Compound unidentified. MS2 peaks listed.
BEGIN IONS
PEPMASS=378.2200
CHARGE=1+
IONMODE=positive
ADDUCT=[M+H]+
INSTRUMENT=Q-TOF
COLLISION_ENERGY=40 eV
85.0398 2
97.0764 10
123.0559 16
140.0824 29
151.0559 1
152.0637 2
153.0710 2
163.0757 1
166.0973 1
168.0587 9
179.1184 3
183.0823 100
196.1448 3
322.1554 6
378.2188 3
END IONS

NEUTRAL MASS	377.2115
PRECURSOR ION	C20H29FN3O3+
FRAGMENTS	196.1448 C10H18N3O+; 183.0823 C10H12FO2+; 97.0764 C5H9N2+
FORMULA	C20H28FN3O3
RDBE	8
GROUPS	amide; methoxy; benzene ring; pyrazole; aryl fluoride
SMILES	CCc1c(C(=O)NC(C)c2cc(OC)c(OC)cc2F)cnn1CC(C)C
